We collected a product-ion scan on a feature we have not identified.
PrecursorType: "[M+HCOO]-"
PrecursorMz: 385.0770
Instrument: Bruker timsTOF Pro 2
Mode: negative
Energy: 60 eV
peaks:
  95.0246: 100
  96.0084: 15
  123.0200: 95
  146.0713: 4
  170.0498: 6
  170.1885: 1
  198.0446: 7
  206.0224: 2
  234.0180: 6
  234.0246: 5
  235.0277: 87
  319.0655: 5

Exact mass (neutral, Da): 340.0790
Which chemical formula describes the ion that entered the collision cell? C17H16ClF2N2O4-
Assign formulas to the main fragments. 319.0655 C16H13ClFN2O2-, 235.0277 C11H8ClN2O2-, 123.0200 C5H3N2O2-, 95.0246 C4H3N2O-
Note: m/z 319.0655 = C16H13ClFN2O2-
Neutral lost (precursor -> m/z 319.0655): CH3FO2
Which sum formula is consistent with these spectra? C16H15ClF2N2O2
Unsaturation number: 9
Functional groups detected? amide; benzene ring; aryl chloride
Translate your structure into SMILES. O=C(Cc1coc(-c2ccc(Cl)cc2)n1)NC1CCC(F)(F)C1
